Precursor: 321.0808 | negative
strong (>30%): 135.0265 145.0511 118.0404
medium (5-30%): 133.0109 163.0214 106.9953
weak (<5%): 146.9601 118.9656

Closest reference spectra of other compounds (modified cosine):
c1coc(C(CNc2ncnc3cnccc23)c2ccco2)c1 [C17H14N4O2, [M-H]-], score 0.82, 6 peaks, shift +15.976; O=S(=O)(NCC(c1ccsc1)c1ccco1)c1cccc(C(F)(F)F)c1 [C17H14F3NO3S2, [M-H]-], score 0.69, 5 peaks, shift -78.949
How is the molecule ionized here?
[M-H]-
From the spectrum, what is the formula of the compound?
C17H14N4OS
Predicted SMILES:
c1coc(C(CNc2ncnc3ncccc23)c2ccsc2)c1
Instrument:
Orbitrap ID-X
Collision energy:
NCE 60
